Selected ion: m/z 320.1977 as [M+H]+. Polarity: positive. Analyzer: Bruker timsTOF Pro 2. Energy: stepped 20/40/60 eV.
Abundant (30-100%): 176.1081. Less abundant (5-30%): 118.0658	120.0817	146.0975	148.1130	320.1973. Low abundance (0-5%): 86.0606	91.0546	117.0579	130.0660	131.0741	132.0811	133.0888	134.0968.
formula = C17H25N3O3
rdbe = 7
smiles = CN(Cc1ccccc1N1CCOCC1)C(=O)C1CC(O)CN1
name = 4-hydroxy-N-methyl-N-{[2-(morpholin-4-yl)phenyl]methyl}pyrrolidine-2-carboxamide
